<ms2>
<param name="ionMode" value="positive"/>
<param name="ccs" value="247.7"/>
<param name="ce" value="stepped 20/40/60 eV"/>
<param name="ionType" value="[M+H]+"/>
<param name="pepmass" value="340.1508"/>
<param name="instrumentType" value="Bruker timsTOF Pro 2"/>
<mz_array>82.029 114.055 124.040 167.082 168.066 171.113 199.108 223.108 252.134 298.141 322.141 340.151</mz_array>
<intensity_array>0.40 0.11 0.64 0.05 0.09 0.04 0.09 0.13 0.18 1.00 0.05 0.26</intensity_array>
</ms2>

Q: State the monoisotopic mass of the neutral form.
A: 339.1430
Q: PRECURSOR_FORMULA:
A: C15H22N3O6+
Q: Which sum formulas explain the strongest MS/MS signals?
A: 298.141 C13H20N3O5+, 252.134 C12H18N3O3+, 223.108 C11H15N2O3+, 124.040 C6H6NO2+, 82.029 C4H4NO+
Q: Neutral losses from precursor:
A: C2H2O (ketene) to 298.141
Q: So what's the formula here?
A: C15H21N3O6
Q: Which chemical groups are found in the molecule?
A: carboxylic acid; amide; morpholine
Q: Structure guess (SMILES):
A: C(=O)(c1c(C)noc1C)N1CCOC(CN(CC(=O)O)C(C)=O)C1
